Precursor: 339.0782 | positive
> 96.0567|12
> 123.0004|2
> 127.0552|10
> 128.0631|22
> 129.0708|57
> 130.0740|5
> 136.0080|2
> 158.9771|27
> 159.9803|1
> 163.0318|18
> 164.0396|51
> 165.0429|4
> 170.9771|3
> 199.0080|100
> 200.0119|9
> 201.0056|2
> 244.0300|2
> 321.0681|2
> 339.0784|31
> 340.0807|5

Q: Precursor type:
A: [M+H]+
Q: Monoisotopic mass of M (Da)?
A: 338.0701
Q: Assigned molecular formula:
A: C15H16Cl2N4O
Q: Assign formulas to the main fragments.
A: 199.0080 C10H9Cl2+; 164.0396 C10H9Cl+; 129.0708 C10H9+
Q: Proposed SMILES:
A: CC(NC(=O)C1(c2c(Cl)cccc2Cl)CCC1)c1nc[nH]n1
Q: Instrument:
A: Bruker timsTOF Pro 2
Q: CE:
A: 20/40/60 eV combined
Q: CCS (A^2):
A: 172.7
